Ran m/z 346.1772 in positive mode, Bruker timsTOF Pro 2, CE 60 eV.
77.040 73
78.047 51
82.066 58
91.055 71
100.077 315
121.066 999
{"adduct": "[M+H]+", "candidate_formulas": "C15H30ClF2NOS (-1.6 ppm), C10H25ClFN7O3 (+2.3 ppm), C18H23N3O4 (+3.1 ppm), C17H26F2NO2P (+8.7 ppm), C15H25ClFN5O (-9.4 ppm); 48 CHNOPSFCl formulas within 10 ppm", "formula": "C18H23N3O4", "diagnostic_ions": "121.066 = methoxybenzyl, 100.077 = methylene-morpholinium, 91.055 = benzyl/tropylium, 77.040 = phenyl", "groups": "amide; methoxy; benzene ring; morpholine", "smiles": "c1cc(OC)ccc1CCC(=O)N1CCOC(C)C1c1nc(C)no1"}
